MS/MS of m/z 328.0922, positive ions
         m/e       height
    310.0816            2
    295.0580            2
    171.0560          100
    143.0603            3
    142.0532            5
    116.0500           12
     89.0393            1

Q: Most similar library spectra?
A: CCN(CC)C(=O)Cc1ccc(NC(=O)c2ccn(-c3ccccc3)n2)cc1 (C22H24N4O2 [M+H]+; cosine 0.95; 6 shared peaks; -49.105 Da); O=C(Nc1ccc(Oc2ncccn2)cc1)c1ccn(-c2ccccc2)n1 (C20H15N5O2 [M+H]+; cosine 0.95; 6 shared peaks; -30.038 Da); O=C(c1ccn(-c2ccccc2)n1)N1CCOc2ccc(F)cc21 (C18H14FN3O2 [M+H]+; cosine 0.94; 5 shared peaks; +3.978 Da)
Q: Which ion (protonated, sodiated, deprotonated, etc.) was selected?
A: [M+H]+
Q: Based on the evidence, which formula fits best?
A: C17H14FN3OS
Q: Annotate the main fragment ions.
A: 171.0560 C10H7N2O+; 143.0603 C9H7N2+
Q: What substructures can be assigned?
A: amide, thioether, benzene ring, pyrazole, aryl fluoride
Q: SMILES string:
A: CSc1ccc(NC(=O)c2ccn(-c3ccccc3)n2)cc1F
Q: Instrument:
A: Bruker timsTOF Pro 2
Q: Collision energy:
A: 40 eV
Q: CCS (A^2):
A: 263.6
